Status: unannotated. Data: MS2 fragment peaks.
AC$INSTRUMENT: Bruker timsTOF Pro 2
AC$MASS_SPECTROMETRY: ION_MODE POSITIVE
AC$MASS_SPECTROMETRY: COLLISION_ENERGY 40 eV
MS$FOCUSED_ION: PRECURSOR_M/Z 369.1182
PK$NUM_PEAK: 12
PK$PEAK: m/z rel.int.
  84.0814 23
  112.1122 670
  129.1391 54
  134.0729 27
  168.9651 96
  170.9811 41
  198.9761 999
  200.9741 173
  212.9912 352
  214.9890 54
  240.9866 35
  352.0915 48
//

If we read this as [M+H]+, the neutral should be 369.1182 - 1.0073 = 368.1109 Da.
Elemental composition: C17H25BrN2O2, +2.7 ppm, RDBE 6.
What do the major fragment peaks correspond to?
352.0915 C17H23BrNO2+, loss of ammonia (H3N)
212.9912 C9H10BrO+, loss of C8H16N2O
198.9761 C8H8BrO+, loss of C9H18N2O
170.9811 C7H8Br+, loss of C10H18N2O2
168.9651 C7H6Br+, loss of C10H20N2O2
129.1391 C7H17N2+, loss of C10H9BrO2
112.1122 C7H14N+, loss of C10H12BrNO2
Our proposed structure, NC(C)C1CCCN(C(=O)CCc2cc(Br)ccc2OC)C1, matches the formula C17H25BrN2O2.
